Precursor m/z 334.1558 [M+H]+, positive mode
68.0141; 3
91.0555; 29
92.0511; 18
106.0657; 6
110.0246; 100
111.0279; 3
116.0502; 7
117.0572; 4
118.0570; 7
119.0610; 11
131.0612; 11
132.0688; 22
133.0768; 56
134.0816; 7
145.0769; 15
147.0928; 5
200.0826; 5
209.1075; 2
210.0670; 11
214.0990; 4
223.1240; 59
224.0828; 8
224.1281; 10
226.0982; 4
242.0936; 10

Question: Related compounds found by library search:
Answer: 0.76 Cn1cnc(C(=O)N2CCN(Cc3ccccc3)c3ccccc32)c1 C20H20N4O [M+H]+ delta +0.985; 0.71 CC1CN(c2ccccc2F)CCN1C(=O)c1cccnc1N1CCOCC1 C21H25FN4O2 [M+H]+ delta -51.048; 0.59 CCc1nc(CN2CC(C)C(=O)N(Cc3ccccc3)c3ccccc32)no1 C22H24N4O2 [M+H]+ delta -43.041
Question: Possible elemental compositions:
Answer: C17H20FN3O3 (-1.0 ppm), C12H21ClFN7O (+1.5 ppm), C20H19N3O2 (+2.4 ppm), C12H24ClN7S (-5.2 ppm), C15H19F4N3O (+6.3 ppm); 49 CHNOPSFCl formulas within 10 ppm
Question: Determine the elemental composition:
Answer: C20H19N3O2
Question: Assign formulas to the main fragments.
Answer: 223.1240 C15H15N2+, 133.0768 C8H9N2+, 110.0246 C5H4NO2+
Question: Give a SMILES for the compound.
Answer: Cc1ocnc1C(=O)N1CCN(Cc2ccccc2)c2ccccc21
Question: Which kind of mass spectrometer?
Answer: Bruker timsTOF Pro 2
Question: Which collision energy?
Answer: 60 eV
Question: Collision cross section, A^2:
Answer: 176.5
